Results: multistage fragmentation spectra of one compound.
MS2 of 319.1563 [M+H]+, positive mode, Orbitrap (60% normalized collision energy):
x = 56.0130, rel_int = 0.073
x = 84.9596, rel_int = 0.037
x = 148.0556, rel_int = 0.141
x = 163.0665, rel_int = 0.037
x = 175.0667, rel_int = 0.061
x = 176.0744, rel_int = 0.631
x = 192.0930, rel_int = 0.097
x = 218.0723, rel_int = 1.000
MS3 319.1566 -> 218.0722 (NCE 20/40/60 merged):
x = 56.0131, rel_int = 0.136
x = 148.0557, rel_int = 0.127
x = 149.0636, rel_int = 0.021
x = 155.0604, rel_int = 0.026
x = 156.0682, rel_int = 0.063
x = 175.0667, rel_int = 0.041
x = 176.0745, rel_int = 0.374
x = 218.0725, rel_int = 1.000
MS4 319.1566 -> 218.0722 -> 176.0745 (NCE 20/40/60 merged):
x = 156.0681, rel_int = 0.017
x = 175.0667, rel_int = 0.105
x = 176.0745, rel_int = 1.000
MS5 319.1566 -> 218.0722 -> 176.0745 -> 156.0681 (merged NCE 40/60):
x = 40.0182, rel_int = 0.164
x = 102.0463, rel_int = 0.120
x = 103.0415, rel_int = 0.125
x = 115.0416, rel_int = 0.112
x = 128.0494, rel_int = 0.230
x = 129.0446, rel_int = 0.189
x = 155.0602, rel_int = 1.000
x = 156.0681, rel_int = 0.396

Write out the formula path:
C16H20FN4O2+ -(C5H11NO)-> C11H9FN3O+ -(CNO)-> C10H9FN2+ -(FH)-> C10H8N2+
State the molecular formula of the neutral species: C16H19FN4O2
Structure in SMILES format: CC1(NC(=O)NCc2ccc(-n3ccnc3)c(F)c2)CCOC1
